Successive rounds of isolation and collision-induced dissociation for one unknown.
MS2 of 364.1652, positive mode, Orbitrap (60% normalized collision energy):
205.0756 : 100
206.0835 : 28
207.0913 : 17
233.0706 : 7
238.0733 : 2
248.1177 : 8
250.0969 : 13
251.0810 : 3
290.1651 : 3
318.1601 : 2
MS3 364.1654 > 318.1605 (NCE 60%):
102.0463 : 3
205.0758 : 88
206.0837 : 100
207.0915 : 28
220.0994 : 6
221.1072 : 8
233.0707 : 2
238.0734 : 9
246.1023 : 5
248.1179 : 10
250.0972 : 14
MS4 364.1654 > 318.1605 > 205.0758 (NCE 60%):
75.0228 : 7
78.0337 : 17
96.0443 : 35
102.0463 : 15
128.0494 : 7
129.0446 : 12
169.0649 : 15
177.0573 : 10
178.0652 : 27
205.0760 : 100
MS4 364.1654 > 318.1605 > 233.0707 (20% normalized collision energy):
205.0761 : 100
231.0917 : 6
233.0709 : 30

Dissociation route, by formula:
C21H22N3O3+ -(CH2O2)-> C20H20N3O+ -(C6H11NO)-> C14H9N2+
C21H22N3O3+ -(CH2O2)-> C20H20N3O+ -(C5H11N)-> C15H9N2O+
- Adduct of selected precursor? [M+H]+
- Formula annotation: C21H21N3O3
- Can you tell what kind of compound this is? Carboxylic acids and derivatives / Amino acids, peptides, and analogues
- Enter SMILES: c1(C(=O)NC(CC(C)C)C(=O)O)cc(-c2ccccn2)nc2ccccc12
